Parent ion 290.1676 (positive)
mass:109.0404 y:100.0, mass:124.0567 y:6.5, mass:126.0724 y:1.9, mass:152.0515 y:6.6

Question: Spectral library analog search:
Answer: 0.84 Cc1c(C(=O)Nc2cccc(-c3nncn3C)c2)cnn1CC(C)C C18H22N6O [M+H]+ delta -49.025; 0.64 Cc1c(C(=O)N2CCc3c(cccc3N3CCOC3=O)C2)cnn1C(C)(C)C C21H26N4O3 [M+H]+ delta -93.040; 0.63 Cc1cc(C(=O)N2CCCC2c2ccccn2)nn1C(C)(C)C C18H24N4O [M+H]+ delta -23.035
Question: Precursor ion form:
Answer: [M+H]+
Question: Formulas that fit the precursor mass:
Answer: C10H22F3N3O3 (-3.5 ppm), C16H20FN3O (+4.4 ppm), C15H28ClNS (-9.6 ppm); 13 CHNOPSFCl formulas within 10 ppm
Question: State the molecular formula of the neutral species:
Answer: C16H20FN3O
Question: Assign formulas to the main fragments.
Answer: 152.0515 C8H7FNO+, 124.0567 C7H7FN+, 109.0404 C5H5N2O+
Question: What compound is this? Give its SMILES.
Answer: Cc1cc(C(=O)N(C)c2ccccc2F)nn1C(C)(C)C
Question: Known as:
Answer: 1-tert-butyl-N-(2-fluorophenyl)-N,5-dimethyl-1H-pyrazole-3-carboxamide
Question: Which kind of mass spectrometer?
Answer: Bruker timsTOF Pro 2
Question: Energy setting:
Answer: 40 eV
